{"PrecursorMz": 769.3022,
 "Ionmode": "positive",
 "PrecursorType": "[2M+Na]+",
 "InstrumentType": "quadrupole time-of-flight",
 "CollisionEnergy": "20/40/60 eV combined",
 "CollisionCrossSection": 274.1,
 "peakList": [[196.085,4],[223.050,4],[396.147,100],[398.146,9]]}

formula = C18H23N5O2S
fragments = 196.085 C10H11N3Na+
smiles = CC(=O)N1CCN(C(=O)CSc2nnc(C)n2-c2ccc(C)cc2)CC1
